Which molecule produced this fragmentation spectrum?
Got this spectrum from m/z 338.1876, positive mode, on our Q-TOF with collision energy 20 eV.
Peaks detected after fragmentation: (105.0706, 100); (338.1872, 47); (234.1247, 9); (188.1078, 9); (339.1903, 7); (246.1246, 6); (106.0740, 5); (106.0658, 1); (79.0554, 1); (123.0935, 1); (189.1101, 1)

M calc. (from [M+H]+): 338.1876 - 1.0073 = 337.1803 Da
Candidates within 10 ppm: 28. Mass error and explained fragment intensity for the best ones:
C17H24FN3O3 +0.5 ppm, 95%
C20H23N3O2 +3.8 ppm, 94%
C10H21F2N9O2 +5.0 ppm, 95%
C13H20FN9O +8.4 ppm, 95%
Coverage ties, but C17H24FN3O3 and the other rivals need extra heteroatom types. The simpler C20H23N3O2 is right (+3.8 ppm; RDBE 11).
Fragment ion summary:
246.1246 C13H16N3O2+, loss of C7H8
234.1247 C12H16N3O2+, loss of C8H8
188.1078 C12H14NO+, loss of C8H10N2O
105.0706 C8H9+, loss of C12H15N3O2
Here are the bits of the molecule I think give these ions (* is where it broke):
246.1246 *CN1C(=O)CCC1C(=O)NC(C)c1ccccn1
234.1247 *N1C(=O)CCC1C(=O)NC(C)c1ccccn1
188.1078 *C1CCC(=O)N1Cc1ccc(C)cc1
105.0706 *Cc1ccc(C)cc1
Formula C20H23N3O2 - structure Cc1ccc(CN2C(=O)CCC2C(=O)NC(C)c2ccccn2)cc1.
